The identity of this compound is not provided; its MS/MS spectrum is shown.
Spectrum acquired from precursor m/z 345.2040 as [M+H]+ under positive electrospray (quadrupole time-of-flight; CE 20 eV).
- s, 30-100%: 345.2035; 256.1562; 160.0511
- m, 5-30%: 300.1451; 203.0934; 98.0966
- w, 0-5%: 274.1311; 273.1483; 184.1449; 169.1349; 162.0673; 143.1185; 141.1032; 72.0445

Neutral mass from [M+H]+: 345.2040 - 1.0073 = 344.1967 Da.
There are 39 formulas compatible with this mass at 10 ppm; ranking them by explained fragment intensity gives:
C17H24N6O2 +1.9 ppm, 100%
C14H25F5N4 -9.3 ppm, 90%
C12H25ClN10 +4.4 ppm, 75%
C9H26ClFN10O +1.1 ppm, 74%
The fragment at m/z 300.1451 argues against C14H25F5N4, since only C17H24N6O2 gives a fit, namely C15H18N5O2+.
C17H24N6O2 (+1.9 ppm, RDBE 9) gives the best fit to the product ions.
Identify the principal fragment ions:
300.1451 C15H18N5O2+, loss of dimethylamine or ethylamine (C2H7N)
256.1562 C14H18N5+, loss of C3H7NO2
203.0934 C10H11N4O+, loss of C7H14N2O
160.0511 C8H6N3O+, loss of C9H19N3O
143.1185 C7H15N2O+, loss of C10H10N4O
98.0966 C6H12N+, loss of C11H13N5O2
Annotated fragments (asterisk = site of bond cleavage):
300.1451 *C(=O)N1CCN(C(=O)c2cnc3n[nH]c(C)c3c2)C(C)(C)C1
203.0934 *CCN(*)C(=O)c1cnc2n[nH]c(C)c2c1
160.0511 *C(=O)c1cnc2n[nH]c(C)c2c1
143.1185 *N(CC(*)(C)C)C(=O)N(C)C
Hence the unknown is Cc1[nH]nc2ncc(C(=O)N3CCN(C(=O)N(C)C)CC3(C)C)cc12, corresponding to C17H24N6O2.
